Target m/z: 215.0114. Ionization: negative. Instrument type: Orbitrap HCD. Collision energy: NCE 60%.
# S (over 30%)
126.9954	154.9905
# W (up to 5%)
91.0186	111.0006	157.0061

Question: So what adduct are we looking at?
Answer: [M-H]-
Question: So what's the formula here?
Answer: C9H9ClO4
Question: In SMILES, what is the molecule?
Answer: O=C(O)COc1ccc(Cl)cc1CO
Question: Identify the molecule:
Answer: Cloxyfonac
